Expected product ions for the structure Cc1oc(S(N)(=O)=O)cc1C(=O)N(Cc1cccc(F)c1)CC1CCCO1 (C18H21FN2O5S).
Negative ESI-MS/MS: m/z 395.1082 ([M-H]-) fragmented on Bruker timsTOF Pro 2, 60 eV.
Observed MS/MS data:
77.9662:999[NO2S-] 79.9819:319[H2NO2S-] 143.9753:112[C4H2NO3S-] 147.0615:211[C10H8F-] 174.0715:123[C11H9FN-] 175.0527:106 188.0520:110[C11H7FNO-] 189.0604:253
